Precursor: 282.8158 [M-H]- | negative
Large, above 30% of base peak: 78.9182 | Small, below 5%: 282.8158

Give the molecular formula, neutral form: C6H3Br2ClO. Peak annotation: 78.9182 Br-. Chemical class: Benzenoids / Phenols. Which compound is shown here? 2,4-Dibromo-6-chlorophenol. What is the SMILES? Oc1c(Cl)cc(Br)cc1Br. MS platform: Orbitrap ID-X. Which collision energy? NCE 60%.
